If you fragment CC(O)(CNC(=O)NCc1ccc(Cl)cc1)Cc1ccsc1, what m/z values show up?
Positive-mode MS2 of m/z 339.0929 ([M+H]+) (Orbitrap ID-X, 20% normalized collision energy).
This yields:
#M/Z int
70.065 8.3
97.011 4.5
125.015 4.9
137.042 100.0
142.042 2.9
154.068 37.1
172.079 13.2
185.048 4.8
197.048 3.7
261.050 4.0
321.082 68.3
